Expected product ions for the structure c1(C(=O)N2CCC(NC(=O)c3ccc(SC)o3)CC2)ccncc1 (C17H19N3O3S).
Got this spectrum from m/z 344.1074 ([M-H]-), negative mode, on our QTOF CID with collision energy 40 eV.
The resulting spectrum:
high (30-100%): 65.0035 [C4HO-]. mid (5-30%): 174.0717, 174.0671 [C9H8N3O-], 121.0424, 121.0397 [C6H5N2O-], 97.9818. low (0-5%): 296.1035 [C16H14N3O3-], 170.0225, 114.0097, 113.0096, 113.0044, 102.0359 [C7H4N-].
Collision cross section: 190.8
